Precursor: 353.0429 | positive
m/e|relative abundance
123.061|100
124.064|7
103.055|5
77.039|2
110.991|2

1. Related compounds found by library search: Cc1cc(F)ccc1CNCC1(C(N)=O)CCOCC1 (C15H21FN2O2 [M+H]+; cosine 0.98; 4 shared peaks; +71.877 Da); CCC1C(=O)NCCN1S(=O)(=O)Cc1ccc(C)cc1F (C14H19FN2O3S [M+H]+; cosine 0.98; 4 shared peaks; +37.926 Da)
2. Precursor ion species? [M+H]+
3. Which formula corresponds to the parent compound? C15H13FN2O3S2
4. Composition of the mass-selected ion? C15H14FN2O3S2+
5. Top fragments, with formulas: 123.061 C8H8F+
6. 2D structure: Cc1cc(F)ccc1CS(=O)(=O)Cc1noc(-c2ccsc2)n1
7. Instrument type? Bruker timsTOF Pro 2
8. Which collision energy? 40 eV
9. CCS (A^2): 168.3
